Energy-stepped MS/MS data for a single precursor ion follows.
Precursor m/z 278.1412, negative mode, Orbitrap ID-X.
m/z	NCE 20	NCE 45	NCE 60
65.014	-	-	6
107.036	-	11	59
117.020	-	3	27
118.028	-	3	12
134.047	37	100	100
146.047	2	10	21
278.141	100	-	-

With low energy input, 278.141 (C16H16N5-) is the prominent product ion; with high energy input, 134.047 (C5H4N5-) is.
ADDUCT: [M-H]-
FORMULA: C16H17N5
SMILES: c1ccc2c(c1)CCCC2CNc1ncnc2[nH]ncc12
